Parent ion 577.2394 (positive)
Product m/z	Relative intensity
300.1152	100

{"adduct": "[2M+Na]+", "neutral_mass": "277.1249", "formula": "C14H19N3OS", "precursor_ion": "C28H38N6NaO2S2+", "fragments": "300.1152 C14H19N3NaOS+", "instrument": "Bruker timsTOF Pro 2", "collision_energy": "20/40/60 eV combined", "ccs": "234.2"}
